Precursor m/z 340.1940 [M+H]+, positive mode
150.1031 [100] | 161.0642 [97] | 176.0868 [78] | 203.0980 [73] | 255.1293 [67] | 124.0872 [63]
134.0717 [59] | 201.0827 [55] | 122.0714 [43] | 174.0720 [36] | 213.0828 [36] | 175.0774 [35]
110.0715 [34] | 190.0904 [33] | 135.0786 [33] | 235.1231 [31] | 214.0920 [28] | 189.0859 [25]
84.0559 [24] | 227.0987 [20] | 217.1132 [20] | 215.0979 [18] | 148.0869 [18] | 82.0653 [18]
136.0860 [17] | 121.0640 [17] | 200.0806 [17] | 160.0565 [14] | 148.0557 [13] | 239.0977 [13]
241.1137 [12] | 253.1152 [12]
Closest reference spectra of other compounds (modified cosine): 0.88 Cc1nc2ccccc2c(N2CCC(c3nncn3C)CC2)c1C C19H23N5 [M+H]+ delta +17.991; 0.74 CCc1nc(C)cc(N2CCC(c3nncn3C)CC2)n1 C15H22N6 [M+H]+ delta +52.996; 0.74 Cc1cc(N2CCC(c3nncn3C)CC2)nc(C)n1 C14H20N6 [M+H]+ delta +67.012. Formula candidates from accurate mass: C19H22FN5 (+2.4 ppm), C12H30N5O2PS (+2.8 ppm), C13H24F3N5O2 (-4.4 ppm); 28 CHNOPSFCl formulas within 10 ppm. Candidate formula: C19H22FN5. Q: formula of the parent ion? C19H23FN5+. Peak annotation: 255.1293 C16H16FN2+; 203.0980 C12H12FN2+; 201.0827 C12H10FN2+; 176.0868 C11H11FN+; 161.0642 C10H8FN+; 150.1031 C8H12N3+; 134.0717 C7H8N3+; 124.0872 C6H10N3+. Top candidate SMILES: Cc1nc2ccc(F)cc2c(N2CCC(c3nncn3C)CC2)c1C. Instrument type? Bruker timsTOF Pro 2. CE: 60 eV. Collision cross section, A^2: 181.4.
